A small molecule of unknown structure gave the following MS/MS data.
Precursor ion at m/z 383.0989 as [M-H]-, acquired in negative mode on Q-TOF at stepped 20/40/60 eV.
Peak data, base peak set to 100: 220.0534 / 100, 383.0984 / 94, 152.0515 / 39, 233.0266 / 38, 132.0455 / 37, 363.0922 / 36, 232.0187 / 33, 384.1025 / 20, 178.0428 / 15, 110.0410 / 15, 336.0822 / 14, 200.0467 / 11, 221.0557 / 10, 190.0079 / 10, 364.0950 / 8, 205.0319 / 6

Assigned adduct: [M-H]-. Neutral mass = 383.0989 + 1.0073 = 384.1062 Da.
Taking C19H17FN4O2S from the 164 candidates at 10 ppm (+1.4 ppm error, RDBE 13).
Main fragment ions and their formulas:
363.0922 C19H15N4O2S-, loss of hydrogen fluoride (FH)
336.0822 C18H14N3O2S-, loss of CH2FN
152.0515 C8H7FNO-, loss of C11H9N3OS
132.0455 C8H6NO-, loss of C11H10FN3OS
110.0410 C6H5FN-, loss of C13H11N3O2S
Annotation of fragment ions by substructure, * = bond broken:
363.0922 *c1ccc(NC(C)=O)cc1C(=O)Nc1nnc(-c2ccc(C)cc2C)s1
152.0515 *c1cc(NC(C)=O)ccc1F
132.0455 *c1ccc(NC(C)=O)cc1*
110.0410 *Nc1ccc(F)c(*)c1
The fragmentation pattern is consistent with CC(=O)Nc1ccc(F)c(C(=O)Nc2nnc(-c3ccc(C)cc3C)s2)c1, formula C19H17FN4O2S.
Isomers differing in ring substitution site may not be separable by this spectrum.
